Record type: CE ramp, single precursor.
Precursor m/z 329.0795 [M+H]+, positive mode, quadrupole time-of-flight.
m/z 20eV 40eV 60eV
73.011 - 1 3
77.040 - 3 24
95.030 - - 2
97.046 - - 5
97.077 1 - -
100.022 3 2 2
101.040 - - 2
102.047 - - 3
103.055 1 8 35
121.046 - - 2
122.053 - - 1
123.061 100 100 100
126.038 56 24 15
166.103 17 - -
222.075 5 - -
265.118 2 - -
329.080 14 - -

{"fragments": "123.061 C8H8F+", "formula": "C14H17FN2O2S2", "smiles": "Cc1ccc(CS(=O)(=O)NC(C)c2nc(C)cs2)c(F)c1", "name": "1-(2-fluoro-4-methylphenyl)-N-[1-(4-methyl-1,3-thiazol-2-yl)ethyl]methanesulfonamide"}
